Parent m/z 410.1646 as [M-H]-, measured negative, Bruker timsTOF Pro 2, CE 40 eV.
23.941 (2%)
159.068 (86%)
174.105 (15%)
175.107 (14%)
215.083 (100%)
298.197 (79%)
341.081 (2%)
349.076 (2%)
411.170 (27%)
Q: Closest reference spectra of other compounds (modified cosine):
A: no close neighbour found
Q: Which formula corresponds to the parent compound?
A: C23H26ClN3O2
Q: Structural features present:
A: amide, lactam, tertiary amine, benzene ring, pyrrolidine, aryl chloride
Q: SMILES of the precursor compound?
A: CC1(C)C(=O)Nc2cc(C(=O)NCC(c3ccccc3Cl)N3CCCC3)ccc21
